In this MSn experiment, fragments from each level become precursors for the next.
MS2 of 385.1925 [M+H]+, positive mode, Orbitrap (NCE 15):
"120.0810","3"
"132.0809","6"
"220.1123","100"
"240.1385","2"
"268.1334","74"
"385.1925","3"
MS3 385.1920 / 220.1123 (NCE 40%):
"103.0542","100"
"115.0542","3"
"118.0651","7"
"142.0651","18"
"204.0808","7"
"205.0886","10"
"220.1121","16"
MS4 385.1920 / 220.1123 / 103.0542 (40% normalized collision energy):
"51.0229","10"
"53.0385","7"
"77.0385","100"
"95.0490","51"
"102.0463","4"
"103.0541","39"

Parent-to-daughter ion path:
C25H25N2O2+, minus C9H11NO2 gives C16H14N+, minus C8H7N gives C8H7+
FORMULA	C25H24N2O2
SMILES	Cc1ccccc1OCC(=O)NCC(c1ccccc1)c1c[nH]c2ccccc12
